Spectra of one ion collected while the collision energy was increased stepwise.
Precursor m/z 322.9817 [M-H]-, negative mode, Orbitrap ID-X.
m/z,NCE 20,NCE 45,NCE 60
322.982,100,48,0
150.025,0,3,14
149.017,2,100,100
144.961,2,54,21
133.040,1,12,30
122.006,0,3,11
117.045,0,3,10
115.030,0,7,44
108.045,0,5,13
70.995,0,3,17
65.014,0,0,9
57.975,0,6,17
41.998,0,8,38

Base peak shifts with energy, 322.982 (C14H9Cl2N2OS-) first, then 149.017 (C7H5N2S-) at the top of the ramp.
1. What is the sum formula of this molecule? C14H10Cl2N2OS
2. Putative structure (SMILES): C(=O)(Nc1sc(C)c(C)c1C#N)c1ccc(Cl)cc1Cl
3. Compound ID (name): 2,4-dichloro-N-(3-cyano-4,5-dimethylthiophen-2-yl)benzamide
